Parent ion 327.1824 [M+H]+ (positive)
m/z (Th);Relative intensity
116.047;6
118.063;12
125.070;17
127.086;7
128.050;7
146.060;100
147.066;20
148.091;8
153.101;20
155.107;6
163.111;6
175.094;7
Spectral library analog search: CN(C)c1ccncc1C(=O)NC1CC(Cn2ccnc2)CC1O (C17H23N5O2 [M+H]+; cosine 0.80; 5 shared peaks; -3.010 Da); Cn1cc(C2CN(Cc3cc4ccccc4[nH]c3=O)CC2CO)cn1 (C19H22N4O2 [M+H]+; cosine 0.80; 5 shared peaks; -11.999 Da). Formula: C18H22N4O2. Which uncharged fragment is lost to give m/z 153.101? C10H10N2O. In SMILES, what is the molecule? Cn1cc(C2CN(CCOc3ccc(C#N)cc3)CC2CO)cn1. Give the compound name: 4-{2-[(3S,4R)-3-(hydroxymethyl)-4-(1-methyl-1H-pyrazol-4-yl)pyrrolidin-1-yl]ethoxy}benzonitrile. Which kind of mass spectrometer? Bruker timsTOF Pro 2. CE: 40 eV. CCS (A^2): 189.7.
